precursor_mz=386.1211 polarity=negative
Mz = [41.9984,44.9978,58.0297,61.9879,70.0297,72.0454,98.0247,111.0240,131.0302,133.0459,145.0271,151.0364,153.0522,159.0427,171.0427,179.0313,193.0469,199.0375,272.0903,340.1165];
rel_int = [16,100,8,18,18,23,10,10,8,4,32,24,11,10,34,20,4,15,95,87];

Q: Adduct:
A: [M+HCOO]-
Q: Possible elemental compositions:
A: C12H19ClF3N5O (-0.4 ppm), C15H20F5NS (-2.2 ppm), C17H18F3NO3 (-2.9 ppm), C16H24NO3PS (+4.2 ppm); 31 CHNOPSFCl formulas within 5 ppm
Q: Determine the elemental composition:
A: C17H18F3NO3
Q: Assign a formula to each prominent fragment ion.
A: 340.1165 C17H17F3NO3-; 272.0903 C13H13F3NO2-; 171.0427 C9H6F3-
Q: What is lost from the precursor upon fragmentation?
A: CH2O2 (formic acid from the adduct) to 340.1165
Q: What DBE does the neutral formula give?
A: 8
Q: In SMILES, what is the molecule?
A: CC(O)(CNC(=O)CCc1ccc(C(F)(F)F)cc1)c1ccco1
Q: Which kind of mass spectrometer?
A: Orbitrap ID-X, MSn scans merged into one pseudo-MS2
Q: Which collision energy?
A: stepped or merged NCE 15/20/40/60
